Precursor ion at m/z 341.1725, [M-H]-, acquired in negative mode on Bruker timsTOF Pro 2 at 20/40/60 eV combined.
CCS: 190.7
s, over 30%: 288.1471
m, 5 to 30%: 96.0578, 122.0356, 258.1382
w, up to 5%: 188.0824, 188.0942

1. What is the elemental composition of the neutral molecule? C17H22N6O2
2. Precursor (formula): C17H21N6O2-
3. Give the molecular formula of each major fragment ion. 288.1471 C14H18N5O2-; 258.1382 C13H16N5O-; 122.0356 C5H4N3O-; 96.0578 C4H6N3-
4. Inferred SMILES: Cc1cc(NC(=O)C2CCCOC2c2ccnn2C)nn1CCC#N
